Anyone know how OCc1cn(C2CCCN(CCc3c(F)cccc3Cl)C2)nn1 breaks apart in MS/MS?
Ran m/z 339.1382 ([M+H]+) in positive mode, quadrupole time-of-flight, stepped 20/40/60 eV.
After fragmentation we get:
(75.0238, 26)
(84.0817, 29)
(101.0393, 209)
(102.0468, 140)
(121.0454, 158)
(129.0451, 24)
(137.0159, 179)
(157.0221, 619)
(186.0485, 21)
(226.0803, 22)
(240.0957, 999)
(339.1394, 259)
